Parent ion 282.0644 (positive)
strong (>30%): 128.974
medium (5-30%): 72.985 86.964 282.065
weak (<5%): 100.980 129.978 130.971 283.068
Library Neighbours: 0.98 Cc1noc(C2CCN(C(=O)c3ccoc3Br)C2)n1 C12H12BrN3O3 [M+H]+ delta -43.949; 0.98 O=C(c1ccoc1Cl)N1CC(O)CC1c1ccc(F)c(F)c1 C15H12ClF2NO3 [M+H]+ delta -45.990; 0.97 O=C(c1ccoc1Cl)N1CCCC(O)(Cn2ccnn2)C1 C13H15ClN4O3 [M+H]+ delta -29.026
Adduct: [M+H]+
Candidate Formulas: C12H12ClN3O3 (+1.4 ppm), C8H10F3N5OS (+4.7 ppm), C8H16N3O4PS (-9.9 ppm); 39 CHNOPSFCl formulas within 10 ppm
Formula: C12H12ClN3O3
Fragments: 128.974 C5H2ClO2+, 72.985 C3H2Cl+
Smiles: Cc1noc(C2CCN(C(=O)c3ccoc3Cl)C2)n1
Instrument: Bruker timsTOF Pro 2
Collision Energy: 20/40/60 eV combined
Ccs: 157.5
